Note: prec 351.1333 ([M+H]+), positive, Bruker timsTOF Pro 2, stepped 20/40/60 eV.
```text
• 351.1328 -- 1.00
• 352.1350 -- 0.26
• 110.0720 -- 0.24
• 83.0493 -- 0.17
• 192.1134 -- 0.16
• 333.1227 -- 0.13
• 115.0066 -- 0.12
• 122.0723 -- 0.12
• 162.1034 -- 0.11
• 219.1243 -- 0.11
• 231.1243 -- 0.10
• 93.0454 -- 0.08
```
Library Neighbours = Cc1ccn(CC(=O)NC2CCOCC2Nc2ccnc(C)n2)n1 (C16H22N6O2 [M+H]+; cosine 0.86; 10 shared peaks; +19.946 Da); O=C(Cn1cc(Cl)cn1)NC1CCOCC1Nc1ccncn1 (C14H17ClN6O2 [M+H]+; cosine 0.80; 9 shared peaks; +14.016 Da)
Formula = C15H19ClN6O2
Fragments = 333.1227 C15H18ClN6O+, 192.1134 C10H14N3O+, 115.0066 C4H4ClN2+, 110.0720 C5H8N3+, 83.0493 C5H7O+
Smiles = n1c(NC2COCCC2NC(=O)Cn2cc(Cl)cn2)ccnc1C
